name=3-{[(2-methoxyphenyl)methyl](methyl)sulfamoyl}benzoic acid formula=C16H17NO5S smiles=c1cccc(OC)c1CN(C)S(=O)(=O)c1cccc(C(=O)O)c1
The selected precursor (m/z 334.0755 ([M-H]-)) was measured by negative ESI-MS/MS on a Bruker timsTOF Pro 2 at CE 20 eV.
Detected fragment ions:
141.0013	100	C6H5O2S-
184.0435	9	C8H10NO2S-
214.0538	26	C9H12NO3S-
228.0341	4	C9H10NO4S-
290.0843	7	C15H16NO3S-
334.0757	56	C16H16NO5S-
Collision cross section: 195.3
